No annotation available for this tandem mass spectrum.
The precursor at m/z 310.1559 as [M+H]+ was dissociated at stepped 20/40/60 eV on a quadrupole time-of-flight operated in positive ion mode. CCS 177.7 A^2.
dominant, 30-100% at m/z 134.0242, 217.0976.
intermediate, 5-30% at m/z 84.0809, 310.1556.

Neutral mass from [M+H]+: 310.1559 - 1.0073 = 309.1486 Da.
Formula: C18H19N3O2, +2.9 ppm, RDBE 11 (one of 26 candidates at 10 ppm).
Peak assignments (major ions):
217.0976 C12H13N2O2+, loss of C6H7N
134.0242 C7H4NO2+, loss of C11H16N2
84.0809 C5H10N+, loss of C13H10N2O2; tetrahydropyridinium (piperidine type)
Spectrum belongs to 5-methyl-4-[3-(phenylamino)piperidine-1-carbonyl]furan-2-carbonitrile (C18H19N3O2); structure given as C1(Nc2ccccc2)CCCN(C(=O)c2cc(C#N)oc2C)C1.
